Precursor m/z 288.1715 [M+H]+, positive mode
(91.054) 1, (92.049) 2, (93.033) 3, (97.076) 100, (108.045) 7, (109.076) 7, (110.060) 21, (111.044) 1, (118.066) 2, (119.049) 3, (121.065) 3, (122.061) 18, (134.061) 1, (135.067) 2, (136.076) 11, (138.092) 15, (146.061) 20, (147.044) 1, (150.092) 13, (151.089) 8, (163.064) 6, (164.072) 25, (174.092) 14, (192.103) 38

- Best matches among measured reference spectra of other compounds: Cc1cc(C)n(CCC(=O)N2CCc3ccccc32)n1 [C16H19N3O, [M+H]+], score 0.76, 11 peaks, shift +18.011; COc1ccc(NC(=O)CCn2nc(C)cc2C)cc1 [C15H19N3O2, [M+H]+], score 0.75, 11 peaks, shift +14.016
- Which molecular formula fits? C16H21N3O2
- Which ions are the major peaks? 192.103 C11H14NO2+; 164.072 C9H10NO2+; 146.061 C9H8NO+; 110.060 C6H8NO+; 97.076 C5H9N2+
- Functional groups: amide, benzene ring, pyrazole
- Proposed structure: CCOc1ccc(NC(=O)CCn2nc(C)cc2C)cc1
- Instrument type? Bruker timsTOF Pro 2
- Energy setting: 40 eV
- Collision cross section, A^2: 174.2
